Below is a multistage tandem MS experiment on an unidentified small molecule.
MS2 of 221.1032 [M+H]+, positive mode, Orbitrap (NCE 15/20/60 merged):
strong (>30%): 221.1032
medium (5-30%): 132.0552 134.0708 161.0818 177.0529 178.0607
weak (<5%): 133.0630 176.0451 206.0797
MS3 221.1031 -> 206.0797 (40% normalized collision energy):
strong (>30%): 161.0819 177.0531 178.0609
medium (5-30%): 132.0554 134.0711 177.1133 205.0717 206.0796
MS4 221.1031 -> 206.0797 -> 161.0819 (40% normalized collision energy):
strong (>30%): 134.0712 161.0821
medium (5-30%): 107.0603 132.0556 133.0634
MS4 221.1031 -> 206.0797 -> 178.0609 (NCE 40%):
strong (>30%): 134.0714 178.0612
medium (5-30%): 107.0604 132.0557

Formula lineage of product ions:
C10H13N4O2+ -(CH3)-> C9H10N4O2+ -(CHO2)-> C8H9N4+
C10H13N4O2+ -(CH3)-> C9H10N4O2+ -(CH2N)-> C8H8N3O2+
formula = C10H12N4O2
smiles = CN(C)c1ncnc2c1cc(C(=O)O)n2C
